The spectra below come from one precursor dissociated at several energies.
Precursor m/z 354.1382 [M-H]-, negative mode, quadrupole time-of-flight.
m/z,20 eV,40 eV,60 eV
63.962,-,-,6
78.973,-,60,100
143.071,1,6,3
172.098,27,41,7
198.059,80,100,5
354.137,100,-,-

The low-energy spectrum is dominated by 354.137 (C17H24NO5S-), the high-energy spectrum by 78.973 (HNO2S-).
- Write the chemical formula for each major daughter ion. 198.059 C9H12NO2S-; 172.098 C8H14NO3-; 78.973 HNO2S-
- Deduce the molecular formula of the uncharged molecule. C17H25NO5S
- Which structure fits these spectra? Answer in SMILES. Cc1ccc(CS(=O)(=O)NCC(C(=O)O)C2CCOCC2)cc1C
